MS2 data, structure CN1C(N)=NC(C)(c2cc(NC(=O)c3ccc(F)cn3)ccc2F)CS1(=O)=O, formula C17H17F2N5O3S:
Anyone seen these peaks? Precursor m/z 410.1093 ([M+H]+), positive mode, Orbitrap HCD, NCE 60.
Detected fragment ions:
57.044:20[C2H5N2+] 74.071:15[C2H8N3+] 96.024:3[C5H3FN+] 114.035:100 124.019:5[C6H3FNO+] 133.045:4[C9H6F+] 142.030:50 255.073:15[C15H9F2N2+] 257.089:2[C15H11F2N2+]
